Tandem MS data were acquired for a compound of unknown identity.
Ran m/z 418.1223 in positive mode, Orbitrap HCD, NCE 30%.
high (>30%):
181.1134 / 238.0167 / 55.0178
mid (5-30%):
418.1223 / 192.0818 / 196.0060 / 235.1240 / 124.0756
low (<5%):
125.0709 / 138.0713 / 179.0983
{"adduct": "[M+H]+", "precursor_ion": "C20H21FN3O4S+", "formula": "C20H20FN3O4S", "rdbe": "12", "smiles": "O=C(CCN1C(=O)c2ccccc2S1(=O)=O)N1CCN(c2ccccc2F)CC1"}
